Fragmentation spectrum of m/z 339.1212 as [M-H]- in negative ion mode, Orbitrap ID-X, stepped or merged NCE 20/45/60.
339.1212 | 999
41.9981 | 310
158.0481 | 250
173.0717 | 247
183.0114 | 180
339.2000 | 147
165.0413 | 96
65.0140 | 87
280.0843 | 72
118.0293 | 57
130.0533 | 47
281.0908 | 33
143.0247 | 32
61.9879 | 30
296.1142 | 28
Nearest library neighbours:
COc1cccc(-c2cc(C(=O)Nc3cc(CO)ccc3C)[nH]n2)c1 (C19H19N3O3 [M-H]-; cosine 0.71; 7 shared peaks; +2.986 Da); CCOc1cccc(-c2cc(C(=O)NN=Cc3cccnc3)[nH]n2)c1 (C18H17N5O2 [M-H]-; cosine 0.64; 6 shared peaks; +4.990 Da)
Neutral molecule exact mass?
340.1284
Molecular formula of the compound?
C16H16N6O3
Assign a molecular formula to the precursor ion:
C16H15N6O3-
For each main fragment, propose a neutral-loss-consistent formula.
173.0717 C10H9N2O-, 165.0413 C6H5N4O2-, 41.9981 CNO-
Substructure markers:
41.9981 = cyanate
Predicted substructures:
amide, methoxy, benzene ring, pyrazole
Translate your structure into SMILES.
COc1cccc(-c2cc(C(=O)Nc3cnn(CC(N)=O)c3)[nH]n2)c1
